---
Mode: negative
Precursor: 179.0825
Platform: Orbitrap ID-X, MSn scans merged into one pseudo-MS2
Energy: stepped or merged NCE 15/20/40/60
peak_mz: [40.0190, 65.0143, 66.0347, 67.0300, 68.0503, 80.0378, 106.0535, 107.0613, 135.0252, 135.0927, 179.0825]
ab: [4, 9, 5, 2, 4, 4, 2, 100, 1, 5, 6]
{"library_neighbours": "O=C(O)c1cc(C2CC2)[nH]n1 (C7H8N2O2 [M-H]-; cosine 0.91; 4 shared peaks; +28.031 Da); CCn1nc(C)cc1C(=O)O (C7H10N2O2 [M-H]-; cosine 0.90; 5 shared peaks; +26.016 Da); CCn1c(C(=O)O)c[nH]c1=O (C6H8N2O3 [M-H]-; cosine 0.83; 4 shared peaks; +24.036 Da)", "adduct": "[M-H]-", "formula": "C9H12N2O2", "precursor_ion": "C9H11N2O2-", "fragments": "135.0927 C8H11N2-; 107.0613 C6H7N2-; 65.0143 C3HN2-", "smiles": "CCn1nc(C2CC2)cc1C(=O)O"}
